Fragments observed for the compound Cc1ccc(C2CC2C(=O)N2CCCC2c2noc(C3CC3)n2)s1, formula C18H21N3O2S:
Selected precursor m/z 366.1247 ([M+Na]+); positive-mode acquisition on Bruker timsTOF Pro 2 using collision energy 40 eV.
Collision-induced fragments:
high, over 30%: 132.057, 137.042, 150.014, 165.037
mid, 5 to 30%: 70.065, 147.027
low, up to 5%: 97.012, 103.055, 121.065, 131.050, 138.039, 366.127
CCS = 197.4
